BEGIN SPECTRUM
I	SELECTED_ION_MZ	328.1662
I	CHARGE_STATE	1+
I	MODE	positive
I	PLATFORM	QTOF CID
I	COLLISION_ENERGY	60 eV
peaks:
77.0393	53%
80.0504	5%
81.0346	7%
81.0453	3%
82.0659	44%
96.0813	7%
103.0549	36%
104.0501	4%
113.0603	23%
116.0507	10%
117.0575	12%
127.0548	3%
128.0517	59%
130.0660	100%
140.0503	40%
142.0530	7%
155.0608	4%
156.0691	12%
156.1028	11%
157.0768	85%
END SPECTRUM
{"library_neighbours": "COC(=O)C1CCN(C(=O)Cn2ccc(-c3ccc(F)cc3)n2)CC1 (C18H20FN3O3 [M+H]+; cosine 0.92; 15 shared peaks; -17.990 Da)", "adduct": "[M+H]+", "candidate_formulas": "C12H27Cl2N5O (-1.0 ppm), C18H21N3O3 (+1.9 ppm), C15H28ClF2NS (-3.0 ppm), C14H25F3NO2P (+4.4 ppm), C14H27ClFNO4 (-7.2 ppm); 36 CHNOPSFCl formulas within 10 ppm", "formula": "C18H21N3O3", "precursor_ion": "C18H22N3O3+", "smiles": "COC(=O)C1CCN(C(=O)Cn2ccc(-c3ccccc3)n2)CC1"}
